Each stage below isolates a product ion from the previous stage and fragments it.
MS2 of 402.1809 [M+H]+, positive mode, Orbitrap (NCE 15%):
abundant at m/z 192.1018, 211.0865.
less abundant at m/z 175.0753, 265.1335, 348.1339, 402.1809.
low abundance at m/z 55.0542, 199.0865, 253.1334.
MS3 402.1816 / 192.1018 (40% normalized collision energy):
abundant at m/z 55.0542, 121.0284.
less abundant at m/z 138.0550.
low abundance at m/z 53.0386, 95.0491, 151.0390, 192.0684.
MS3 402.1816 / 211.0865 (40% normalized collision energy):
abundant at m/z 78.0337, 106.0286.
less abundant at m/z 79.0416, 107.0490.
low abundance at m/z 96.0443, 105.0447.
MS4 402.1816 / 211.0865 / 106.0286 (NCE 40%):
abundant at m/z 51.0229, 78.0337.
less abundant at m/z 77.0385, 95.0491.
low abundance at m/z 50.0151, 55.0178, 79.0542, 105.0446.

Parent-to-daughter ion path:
C24H24N3O3+, minus C13H10N2O gives C11H14NO2+
C24H24N3O3+, minus C11H13NO2 gives C13H11N2O+, minus C7H7N gives C6H4NO+
Q: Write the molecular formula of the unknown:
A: C24H23N3O3
Q: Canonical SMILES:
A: c1cccc(C(=O)NCc2ccc(NC(=O)c3ccncc3)cc2)c1OCC1CC1
